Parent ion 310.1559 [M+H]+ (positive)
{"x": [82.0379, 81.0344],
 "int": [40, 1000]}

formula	C18H19N3O2
groups	amide, tertiary amine, nitrile, benzene ring, piperazine, furan
smiles	Cc1cc(C#N)ccc1C(=O)N1CCN(Cc2ccco2)CC1
instrument	Bruker timsTOF Pro 2
collision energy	40 eV
ccs	182.8
